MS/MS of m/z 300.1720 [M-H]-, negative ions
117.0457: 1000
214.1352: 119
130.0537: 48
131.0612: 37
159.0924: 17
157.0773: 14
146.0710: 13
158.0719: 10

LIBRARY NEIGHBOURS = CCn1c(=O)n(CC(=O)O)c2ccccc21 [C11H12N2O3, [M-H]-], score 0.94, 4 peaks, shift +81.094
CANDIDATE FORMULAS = C17H23N3O2 (+0.8 ppm), C14H27ClF3N (+2.9 ppm), C13H19N9 (+9.7 ppm); 15 CHNOPSFCl formulas within 10 ppm
FORMULA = C17H23N3O2
FRAGMENTS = 214.1352 C13H16N3-; 131.0612 C8H7N2-; 130.0537 C8H6N2-; 117.0457 C7H5N2-
GROUPS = carboxylic acid, tertiary amine, benzene ring, pyrrolidine, imidazole
SMILES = CCCn1c(CN2CCCC2CC(=O)O)nc2ccccc21
INSTRUMENT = Bruker timsTOF Pro 2
COLLISION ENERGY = 40 eV
CCS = 174.5
